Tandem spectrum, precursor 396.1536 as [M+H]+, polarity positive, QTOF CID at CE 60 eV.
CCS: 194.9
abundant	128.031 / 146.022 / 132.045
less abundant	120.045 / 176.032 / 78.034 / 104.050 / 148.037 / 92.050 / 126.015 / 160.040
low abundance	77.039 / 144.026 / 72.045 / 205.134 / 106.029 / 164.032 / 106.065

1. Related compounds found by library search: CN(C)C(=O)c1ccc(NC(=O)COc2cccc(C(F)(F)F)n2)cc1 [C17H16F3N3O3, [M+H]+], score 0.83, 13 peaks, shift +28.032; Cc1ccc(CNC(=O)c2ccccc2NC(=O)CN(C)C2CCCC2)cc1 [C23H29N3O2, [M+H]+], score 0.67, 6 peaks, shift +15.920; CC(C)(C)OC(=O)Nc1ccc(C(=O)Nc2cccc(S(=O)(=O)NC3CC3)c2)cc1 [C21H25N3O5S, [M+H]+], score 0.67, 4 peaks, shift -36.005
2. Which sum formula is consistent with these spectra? C19H20F3N3O3
3. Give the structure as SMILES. CCN(CC)C(=O)c1ccc(NC(=O)COc2cccc(C(F)(F)F)n2)cc1
